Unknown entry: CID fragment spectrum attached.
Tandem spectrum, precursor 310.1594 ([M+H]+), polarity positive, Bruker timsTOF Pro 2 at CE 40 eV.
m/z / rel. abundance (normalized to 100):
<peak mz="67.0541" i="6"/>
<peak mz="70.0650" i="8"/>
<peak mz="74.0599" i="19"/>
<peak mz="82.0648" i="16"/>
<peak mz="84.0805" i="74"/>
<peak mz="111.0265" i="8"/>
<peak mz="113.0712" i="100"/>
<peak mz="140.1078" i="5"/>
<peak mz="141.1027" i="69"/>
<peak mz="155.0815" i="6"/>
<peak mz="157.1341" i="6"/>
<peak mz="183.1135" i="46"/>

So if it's [M+H]+, the molecule itself is 310.1594 - 1.0073 = 309.1521 Da.
Formula: C15H23N3O2S, +3.3 ppm, RDBE 6 (one of 27 candidates at 10 ppm).
Product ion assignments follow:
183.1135 C9H15N2O2+, loss of C6H9NS
141.1027 C7H13N2O+, loss of C8H11NOS
113.0712 C5H9N2O+, loss of C10H15NOS
111.0265 C6H7S+, loss of C9H17N3O2
84.0805 C5H10N+, loss of C10H14N2O2S; tetrahydropyridinium (piperidine type)
82.0648 C5H8N+, loss of C10H16N2O2S
74.0599 C3H8NO+, loss of C12H16N2OS
70.0650 C4H8N+, loss of C11H16N2O2S
67.0541 C5H7+, loss of C10H17N3O2S
Record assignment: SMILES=CC(=O)N(C)C1CCN(C(=O)NCCc2ccsc2)CC1; formula=C15H23N3O2S
